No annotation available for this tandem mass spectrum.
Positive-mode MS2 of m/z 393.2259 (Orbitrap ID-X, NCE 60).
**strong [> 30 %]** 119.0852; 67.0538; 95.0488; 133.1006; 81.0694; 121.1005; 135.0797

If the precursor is [M+H-H2O]+, then M = 393.2259 + 17.0033 = 410.2292 Da.
33 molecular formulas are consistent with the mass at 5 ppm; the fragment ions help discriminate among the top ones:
C20H33F3O5 +2.9 ppm, 100%
C26H34O2S +3.0 ppm, 100%
C22H34O7 -3.1 ppm, 100%
Equal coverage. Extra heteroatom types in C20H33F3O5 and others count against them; C22H34O7 stands (-3.1 ppm, RDBE 6).
Product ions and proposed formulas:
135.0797 C9H11O+, loss of C13H22O5
133.1006 C10H13+, loss of C12H20O6
121.1005 C9H13+, loss of C13H20O6
119.0852 C9H11+, loss of C13H22O6
95.0488 C6H7O+, loss of C16H26O5
81.0694 C6H9+, loss of C16H24O6
67.0538 C5H7+, loss of C17H26O6
Fragments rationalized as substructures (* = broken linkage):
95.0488 *C(=O)CC(*)(C)C=C
67.0538 *CC(*)(C)C=C
Assign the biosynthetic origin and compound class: Terpenoids; Diterpenoids
Answer: Isoforskolin; C22H34O7; C=CC1(C)CC(=O)C2(O)C(C)(O1)C(O)C(OC(C)=O)C1C(C)(C)CCC(O)C12C
